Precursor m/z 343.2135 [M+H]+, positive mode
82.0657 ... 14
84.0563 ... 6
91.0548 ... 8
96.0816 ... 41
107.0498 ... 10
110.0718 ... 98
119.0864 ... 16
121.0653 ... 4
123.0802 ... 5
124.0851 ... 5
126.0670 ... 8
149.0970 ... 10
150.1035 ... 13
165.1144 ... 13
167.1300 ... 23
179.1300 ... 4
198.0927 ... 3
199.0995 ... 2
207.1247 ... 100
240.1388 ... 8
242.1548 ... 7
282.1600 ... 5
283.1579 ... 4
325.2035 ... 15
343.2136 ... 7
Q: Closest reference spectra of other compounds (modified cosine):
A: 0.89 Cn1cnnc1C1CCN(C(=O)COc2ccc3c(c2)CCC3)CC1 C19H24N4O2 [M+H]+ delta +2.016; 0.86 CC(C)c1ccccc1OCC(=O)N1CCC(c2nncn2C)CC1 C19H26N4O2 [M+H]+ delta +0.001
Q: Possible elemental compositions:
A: C19H26N4O2 (+1.9 ppm), C15H32ClFN2O3 (-6.8 ppm), C14H24F2N8 (-8.7 ppm), C12H31N4O5P (+8.8 ppm), C16H27F5N2 (-9.4 ppm); 35 CHNOPSFCl formulas within 10 ppm
Q: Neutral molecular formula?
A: C19H26N4O2
Q: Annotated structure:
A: CC(C)c1cccc(OCC(=O)N2CCC(c3nncn3C)CC2)c1
Q: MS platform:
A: Bruker timsTOF Pro 2
Q: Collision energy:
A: 40 eV
Q: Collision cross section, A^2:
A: 179.9
